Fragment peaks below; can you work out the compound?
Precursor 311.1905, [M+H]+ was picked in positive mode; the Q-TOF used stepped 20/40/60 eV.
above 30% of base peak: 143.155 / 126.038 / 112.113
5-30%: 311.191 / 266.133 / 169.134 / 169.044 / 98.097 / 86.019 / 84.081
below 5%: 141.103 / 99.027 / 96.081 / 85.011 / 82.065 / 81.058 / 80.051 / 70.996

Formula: C15H26N4OS
Contained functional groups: tertiary amine, urea, thiazole
What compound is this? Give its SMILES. N(C)(C)C1(CN(C)C(=O)NCc2nc(C)c(C)s2)CCC1
Any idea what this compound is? 1-[(4,5-dimethyl-1,3-thiazol-2-yl)methyl]-3-{[1-(dimethylamino)cyclobutyl]methyl}-3-methylurea
